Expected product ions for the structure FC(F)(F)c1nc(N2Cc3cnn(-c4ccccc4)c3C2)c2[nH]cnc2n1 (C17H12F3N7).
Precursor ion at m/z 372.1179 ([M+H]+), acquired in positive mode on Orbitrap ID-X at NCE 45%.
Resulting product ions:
118.0649 79
130.0649 50
142.0650 67
157.0760 144
159.0915 115
160.0757 37
169.0760 999
204.0495 32
